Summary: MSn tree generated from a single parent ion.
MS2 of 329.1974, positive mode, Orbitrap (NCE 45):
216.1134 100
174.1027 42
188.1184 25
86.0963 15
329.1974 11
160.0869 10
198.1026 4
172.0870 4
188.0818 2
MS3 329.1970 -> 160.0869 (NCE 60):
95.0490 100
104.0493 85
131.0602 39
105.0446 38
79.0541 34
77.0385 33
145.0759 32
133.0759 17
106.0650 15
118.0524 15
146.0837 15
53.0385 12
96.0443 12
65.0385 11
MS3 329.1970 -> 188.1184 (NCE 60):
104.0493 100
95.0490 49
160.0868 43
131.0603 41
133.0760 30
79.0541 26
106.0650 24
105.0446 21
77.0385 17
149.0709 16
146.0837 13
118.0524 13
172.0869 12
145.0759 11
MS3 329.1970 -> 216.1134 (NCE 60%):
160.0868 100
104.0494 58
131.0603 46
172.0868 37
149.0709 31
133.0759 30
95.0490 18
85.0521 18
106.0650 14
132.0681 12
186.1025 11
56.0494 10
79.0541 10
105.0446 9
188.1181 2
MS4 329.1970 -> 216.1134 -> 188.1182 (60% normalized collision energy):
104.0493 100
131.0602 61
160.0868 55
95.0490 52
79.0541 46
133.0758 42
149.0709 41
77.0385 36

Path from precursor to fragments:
C18H25N4O2+ -(C9H15NO2)-> C9H10N3+
C18H25N4O2+ -(C7H11NO2)-> C11H14N3+
C18H25N4O2+ -(C6H11NO)-> C12H14N3O+ -(CO)-> C11H14N3+
- Adduct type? [M+H]+
- Best-fit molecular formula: C18H24N4O2
- SMILES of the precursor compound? Cc1cc(C)c(C#N)c(N2CCOC(C(=O)N3CCCCC3)C2)n1
